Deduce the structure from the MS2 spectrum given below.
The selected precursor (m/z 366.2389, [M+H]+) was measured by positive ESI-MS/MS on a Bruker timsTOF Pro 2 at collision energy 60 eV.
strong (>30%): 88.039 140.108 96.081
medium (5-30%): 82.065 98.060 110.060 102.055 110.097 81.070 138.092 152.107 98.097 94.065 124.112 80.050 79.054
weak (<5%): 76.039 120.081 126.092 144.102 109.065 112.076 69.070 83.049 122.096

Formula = C19H31N3O4
Groups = amide, lactam, methoxy, carbamate, piperidine
Name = methyl N-[1-(1-cyclopropyl-2-oxo-decahydro-1,6-naphthyridin-6-yl)-4-methyl-1-oxopentan-2-yl]carbamate
Smiles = COC(=O)NC(CC(C)C)C(=O)N1CCC2C(CCC(=O)N2C2CC2)C1
